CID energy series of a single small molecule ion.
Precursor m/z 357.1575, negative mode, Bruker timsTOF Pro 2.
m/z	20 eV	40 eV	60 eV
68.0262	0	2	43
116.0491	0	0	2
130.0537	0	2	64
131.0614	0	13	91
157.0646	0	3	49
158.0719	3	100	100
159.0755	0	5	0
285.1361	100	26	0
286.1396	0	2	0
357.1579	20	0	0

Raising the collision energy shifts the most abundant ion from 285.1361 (C15H17N4O2-) to 158.0719 (C9H8N3-).
{"adduct": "[M-H]-", "formula": "C18H22N4O4", "smiles": "Cc1cc(-n2cncn2)ccc1C(=O)N(CCC(=O)O)C1CCOCC1"}
